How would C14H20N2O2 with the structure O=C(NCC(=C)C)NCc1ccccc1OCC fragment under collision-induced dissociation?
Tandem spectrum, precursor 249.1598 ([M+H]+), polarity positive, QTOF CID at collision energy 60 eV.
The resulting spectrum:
65.0392 = 14.4
77.0388 = 59.0
79.0544 = 21.4
91.0544 = 100.0
105.0706 = 3.6
107.0493 = 23.6
115.0544 = 4.3
117.0710 = 2.3
145.0655 = 2.4
CCS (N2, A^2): 155.6
